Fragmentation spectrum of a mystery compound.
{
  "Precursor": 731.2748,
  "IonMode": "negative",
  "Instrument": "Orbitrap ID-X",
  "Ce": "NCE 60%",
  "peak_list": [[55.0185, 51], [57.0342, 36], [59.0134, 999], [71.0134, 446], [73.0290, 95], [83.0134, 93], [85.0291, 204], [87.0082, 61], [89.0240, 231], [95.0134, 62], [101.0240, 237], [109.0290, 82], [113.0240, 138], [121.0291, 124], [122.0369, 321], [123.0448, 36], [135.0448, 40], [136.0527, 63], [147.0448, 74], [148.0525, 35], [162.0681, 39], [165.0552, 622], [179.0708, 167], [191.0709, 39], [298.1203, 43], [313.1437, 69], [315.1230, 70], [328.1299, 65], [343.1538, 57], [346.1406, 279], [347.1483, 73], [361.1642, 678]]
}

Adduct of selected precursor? [M+HCOO]-
From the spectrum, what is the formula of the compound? C32H46O16
SMILES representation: COc1cc(CC(COC2OC(CO)C(O)C(O)C2O)C(COC2OC(CO)C(O)C(O)C2O)Cc2ccc(O)c(OC)c2)ccc1O
Identify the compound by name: Secoisolariciresinol diglucoside
Common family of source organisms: Linaceae
